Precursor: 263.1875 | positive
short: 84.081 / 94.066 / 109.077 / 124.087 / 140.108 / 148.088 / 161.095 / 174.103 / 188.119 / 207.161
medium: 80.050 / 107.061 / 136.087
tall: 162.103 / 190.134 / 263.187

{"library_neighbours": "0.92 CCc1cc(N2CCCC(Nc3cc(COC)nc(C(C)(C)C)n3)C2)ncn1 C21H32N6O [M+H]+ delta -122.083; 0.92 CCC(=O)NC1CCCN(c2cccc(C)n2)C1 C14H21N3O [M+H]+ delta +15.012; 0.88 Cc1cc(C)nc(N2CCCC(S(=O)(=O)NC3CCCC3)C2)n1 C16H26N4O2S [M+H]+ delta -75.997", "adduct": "[M+H]+", "formula": "C14H22N4O", "fragments": "190.134 C11H16N3+; 162.103 C9H12N3+; 136.087 C7H10N3+; 107.061 C6H7N2+; 80.050 C5H6N+", "rdbe": "6", "smiles": "CCC(=O)NC1CCCN(c2ncc(C)c(C)n2)C1", "instrument": "Bruker timsTOF Pro 2", "collision_energy": "stepped 20/40/60 eV"}
